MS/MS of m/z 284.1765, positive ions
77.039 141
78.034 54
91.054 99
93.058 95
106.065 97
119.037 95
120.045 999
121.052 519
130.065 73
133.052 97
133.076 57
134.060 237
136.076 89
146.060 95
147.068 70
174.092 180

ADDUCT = [M+H]+
CANDIDATE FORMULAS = C17H21N3O (+2.7 ppm), C15H26NO2P (-3.2 ppm), C12H21F4N3 (+7.3 ppm), C10H18FN9 (+8.1 ppm); 14 CHNOPSFCl formulas within 10 ppm
FORMULA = C17H21N3O
FRAGMENTS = 134.060 C8H8NO+; 121.052 C7H7NO+; 120.045 C7H6NO+
SMILES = COc1ccccc1N1CCC(Nc2ccccn2)CC1
NAME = N-[1-(2-methoxyphenyl)piperidin-4-yl]pyridin-2-amine
INSTRUMENT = Bruker timsTOF Pro 2
COLLISION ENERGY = 60 eV
CCS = 162.3
